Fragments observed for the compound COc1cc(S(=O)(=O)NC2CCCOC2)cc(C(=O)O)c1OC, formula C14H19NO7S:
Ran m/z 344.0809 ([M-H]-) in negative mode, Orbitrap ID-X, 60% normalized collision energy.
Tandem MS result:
major [above 30% of base peak]: 63.962 64.970 109.029 164.038. moderate [5-30%]: 107.037 122.061 156.996 186.022.
